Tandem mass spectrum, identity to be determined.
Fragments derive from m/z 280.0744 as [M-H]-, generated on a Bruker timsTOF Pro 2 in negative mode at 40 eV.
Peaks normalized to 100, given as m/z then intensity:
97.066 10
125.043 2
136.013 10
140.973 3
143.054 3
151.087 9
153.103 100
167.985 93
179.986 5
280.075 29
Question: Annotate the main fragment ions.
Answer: 179.986 C4HF3N3S-, 167.985 C3HF3N3S-, 97.066 C6H9O-
Question: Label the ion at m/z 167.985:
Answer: C3HF3N3S-
Question: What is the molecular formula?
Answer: C10H14F3N3OS
Question: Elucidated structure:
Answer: OC1CCCCC1CNc1nc(C(F)(F)F)ns1
